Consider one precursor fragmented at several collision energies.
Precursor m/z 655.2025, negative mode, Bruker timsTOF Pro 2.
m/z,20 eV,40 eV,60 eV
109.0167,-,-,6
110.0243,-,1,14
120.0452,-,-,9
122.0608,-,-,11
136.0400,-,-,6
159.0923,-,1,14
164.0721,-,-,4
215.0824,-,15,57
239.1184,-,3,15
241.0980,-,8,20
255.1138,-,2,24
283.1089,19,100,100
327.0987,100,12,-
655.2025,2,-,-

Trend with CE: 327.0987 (C17H15N2O5-) dominant early, 283.1089 (C16H15N2O3-) dominant late.
Question: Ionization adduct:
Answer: [2M-H]-
Question: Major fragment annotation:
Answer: 327.0987 C17H15N2O5-, 283.1089 C16H15N2O3-, 255.1138 C15H15N2O2-, 241.0980 C14H13N2O2-, 239.1184 C15H15N2O-, 215.0824 C12H11N2O2-, 159.0923 C10H11N2-, 122.0608 C7H8NO-
Question: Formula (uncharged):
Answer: C17H16N2O5
Question: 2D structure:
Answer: CC1CC(NC(=O)c2ccc(C(=O)O)o2)C(=O)N1c1ccccc1
Question: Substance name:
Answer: 5-[(5-methyl-2-oxo-1-phenylpyrrolidin-3-yl)carbamoyl]furan-2-carboxylic acid
